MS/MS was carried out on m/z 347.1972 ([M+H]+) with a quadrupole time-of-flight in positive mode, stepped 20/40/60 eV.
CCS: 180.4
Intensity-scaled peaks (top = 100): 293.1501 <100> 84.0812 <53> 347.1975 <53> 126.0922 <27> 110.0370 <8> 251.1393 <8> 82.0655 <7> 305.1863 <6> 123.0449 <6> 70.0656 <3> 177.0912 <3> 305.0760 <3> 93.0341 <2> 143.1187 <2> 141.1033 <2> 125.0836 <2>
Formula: C19H26N2O4
Groups: amide, benzene ring, piperidine
Smiles: CC(=O)N1CCC(NC(=O)COc2ccc(OCC3CC3)cc2)CC1
